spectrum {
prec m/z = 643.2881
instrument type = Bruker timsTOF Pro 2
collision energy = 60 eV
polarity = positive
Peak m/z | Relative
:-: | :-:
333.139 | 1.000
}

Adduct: [2M+Na]+
Formula: C16H20F2N2O2
